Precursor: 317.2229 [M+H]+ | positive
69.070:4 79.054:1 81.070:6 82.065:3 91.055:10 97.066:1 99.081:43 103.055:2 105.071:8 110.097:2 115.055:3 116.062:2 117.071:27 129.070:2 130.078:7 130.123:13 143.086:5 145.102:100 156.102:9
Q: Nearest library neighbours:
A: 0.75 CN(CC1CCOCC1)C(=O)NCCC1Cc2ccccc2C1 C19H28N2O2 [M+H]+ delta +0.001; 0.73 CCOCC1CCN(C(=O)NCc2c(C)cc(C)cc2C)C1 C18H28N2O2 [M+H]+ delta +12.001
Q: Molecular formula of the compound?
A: C19H28N2O2
Q: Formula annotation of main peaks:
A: 145.102 C11H13+; 117.071 C9H9+; 99.081 C6H11O+
Q: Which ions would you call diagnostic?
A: 91.055 = benzyl/tropylium
Q: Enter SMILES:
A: CN(CC1CCOCC1)C(=O)NC1CCCCc2ccccc21
Q: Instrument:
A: Bruker timsTOF Pro 2
Q: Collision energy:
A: 40 eV
Q: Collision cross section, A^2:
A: 177.5
